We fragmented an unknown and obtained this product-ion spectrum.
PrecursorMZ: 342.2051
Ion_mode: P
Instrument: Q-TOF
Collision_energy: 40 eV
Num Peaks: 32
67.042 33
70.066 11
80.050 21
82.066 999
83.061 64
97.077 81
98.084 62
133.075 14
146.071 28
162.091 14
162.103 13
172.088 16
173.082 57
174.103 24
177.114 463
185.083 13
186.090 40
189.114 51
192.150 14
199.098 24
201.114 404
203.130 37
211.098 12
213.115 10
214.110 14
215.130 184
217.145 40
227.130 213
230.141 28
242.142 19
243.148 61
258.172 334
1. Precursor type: [M+H]+
2. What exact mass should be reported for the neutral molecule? 341.1964
3. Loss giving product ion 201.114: C6H11N3O
4. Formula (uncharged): C17H23N7O
5. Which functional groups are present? tertiary amine; aniline nitrogen; nitrile; piperazine
6. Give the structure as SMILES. CCc1nnc(N2CCN(C)C(c3nc(C)no3)C2)c(C#N)c1CC
